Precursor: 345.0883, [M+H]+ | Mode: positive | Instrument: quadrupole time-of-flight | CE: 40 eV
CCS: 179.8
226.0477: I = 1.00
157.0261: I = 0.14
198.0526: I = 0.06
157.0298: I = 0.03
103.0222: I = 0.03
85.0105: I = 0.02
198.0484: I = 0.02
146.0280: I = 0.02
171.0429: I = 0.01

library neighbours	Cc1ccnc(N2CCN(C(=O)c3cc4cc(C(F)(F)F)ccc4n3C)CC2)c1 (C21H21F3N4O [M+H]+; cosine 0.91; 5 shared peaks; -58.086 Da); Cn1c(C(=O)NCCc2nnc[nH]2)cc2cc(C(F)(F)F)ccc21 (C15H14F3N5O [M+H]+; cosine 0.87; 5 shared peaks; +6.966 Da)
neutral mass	344.0806
candidate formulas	C15H15F3N2O2S (+1.1 ppm), C12H22ClFN2O2S2 (+4.4 ppm), C10H16N8O2S2 (-8.0 ppm), C7H16F4N4O5S (+9.5 ppm); 109 CHNOPSFCl formulas within 10 ppm
formula	C15H15F3N2O2S
rdbe	8
smiles	c1cc(C(F)(F)F)cc2cc(C(=O)NC3CCS(=O)C3)n(C)c12
